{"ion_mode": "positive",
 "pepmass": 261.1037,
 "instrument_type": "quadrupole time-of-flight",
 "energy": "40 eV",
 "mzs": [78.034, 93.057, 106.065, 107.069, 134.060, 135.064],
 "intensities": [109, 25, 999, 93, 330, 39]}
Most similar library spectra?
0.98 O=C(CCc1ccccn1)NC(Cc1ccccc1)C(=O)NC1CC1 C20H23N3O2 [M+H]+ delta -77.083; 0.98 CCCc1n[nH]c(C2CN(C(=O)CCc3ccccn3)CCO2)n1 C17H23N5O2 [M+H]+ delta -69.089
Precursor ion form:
[M+H]+
Neutral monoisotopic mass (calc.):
260.0961
Which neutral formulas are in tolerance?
C6H15ClF2N6O (+0.1 ppm), C14H13FN2O2 (+1.2 ppm), C12H18FO3P (-5.1 ppm); 23 CHNOPSFCl formulas within 10 ppm
What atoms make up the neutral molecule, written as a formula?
C14H13FN2O2
Key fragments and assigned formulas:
134.060 C8H8NO+; 106.065 C7H8N+; 78.034 C5H4N+
Functional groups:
amide; phenol; benzene ring; pyridine; aryl fluoride
Identify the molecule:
N-(5-fluoro-2-hydroxyphenyl)-3-(pyridin-2-yl)propanamide
Identify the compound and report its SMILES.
O=C(CCc1ccccn1)Nc1cc(F)ccc1O
